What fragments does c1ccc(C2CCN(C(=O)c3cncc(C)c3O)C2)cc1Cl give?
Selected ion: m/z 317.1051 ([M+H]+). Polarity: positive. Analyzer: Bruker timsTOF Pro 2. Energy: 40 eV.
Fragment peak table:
strong (>30%): 136.0398 182.0737
medium (5-30%): 92.0504 108.0450 165.0471
weak (<5%): 80.0503 130.0778
Collision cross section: 178.4
